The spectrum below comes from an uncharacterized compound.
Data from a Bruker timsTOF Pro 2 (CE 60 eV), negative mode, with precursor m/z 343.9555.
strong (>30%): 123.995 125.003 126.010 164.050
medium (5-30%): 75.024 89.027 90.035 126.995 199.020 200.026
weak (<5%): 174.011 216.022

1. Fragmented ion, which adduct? [M-H]-
2. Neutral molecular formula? C13H9Cl2NO4S
3. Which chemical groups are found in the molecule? carboxylic acid, aniline nitrogen, sulfonamide, benzene ring, aryl chloride
4. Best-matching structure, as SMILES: O=C(O)c1ccc(S(=O)(=O)Nc2ccc(Cl)cc2)c(Cl)c1
